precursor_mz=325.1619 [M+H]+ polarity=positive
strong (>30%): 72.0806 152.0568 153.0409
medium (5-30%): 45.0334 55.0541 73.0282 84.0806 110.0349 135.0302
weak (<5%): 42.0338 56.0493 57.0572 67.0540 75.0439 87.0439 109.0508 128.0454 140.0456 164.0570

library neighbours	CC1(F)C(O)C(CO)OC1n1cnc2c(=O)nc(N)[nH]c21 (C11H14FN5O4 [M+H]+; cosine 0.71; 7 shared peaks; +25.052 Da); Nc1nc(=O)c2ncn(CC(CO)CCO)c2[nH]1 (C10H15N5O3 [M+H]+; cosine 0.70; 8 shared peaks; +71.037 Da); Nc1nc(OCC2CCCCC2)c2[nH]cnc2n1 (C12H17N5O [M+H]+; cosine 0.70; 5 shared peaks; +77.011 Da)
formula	C13H20N6O4
class	Amino acids, peptides, and analogues
name	Valacyclovir
smiles	CC(C)C(N)C(=O)OCCOCn1cnc2c(=O)nc(N)[nH]c21
instrument	Orbitrap ID-X
collision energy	NCE 60%
